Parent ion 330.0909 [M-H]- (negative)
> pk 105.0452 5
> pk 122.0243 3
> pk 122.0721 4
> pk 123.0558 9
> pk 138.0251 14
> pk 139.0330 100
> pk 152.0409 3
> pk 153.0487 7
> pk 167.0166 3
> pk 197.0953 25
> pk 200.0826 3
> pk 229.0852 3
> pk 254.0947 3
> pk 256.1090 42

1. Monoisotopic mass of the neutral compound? 331.0991
2. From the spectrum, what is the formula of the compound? C16H17N3O3S
3. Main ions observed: 153.0487 C7H9N2S-, 152.0409 C7H8N2S-, 139.0330 C6H7N2S-, 138.0251 C6H6N2S-, 105.0452 C6H5N2-
4. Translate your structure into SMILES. COC(=O)c1cccc(NC(=O)CSc2cc(C)nc(C)n2)c1
5. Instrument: Orbitrap ID-X
6. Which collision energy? NCE 60%
